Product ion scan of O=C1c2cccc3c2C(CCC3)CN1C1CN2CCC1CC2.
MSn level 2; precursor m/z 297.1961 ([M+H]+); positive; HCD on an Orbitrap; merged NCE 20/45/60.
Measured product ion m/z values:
strong (>30%): 110.096 [C7H12N+] 297.196 [C19H25N2O+]
medium (5-30%): 55.054 [C4H7+] 81.070 [C6H9+] 82.065 [C5H8N+] 188.107 [C12H14NO+]
weak (<5%): 56.049 [C3H6N+] 68.049 [C4H6N+]
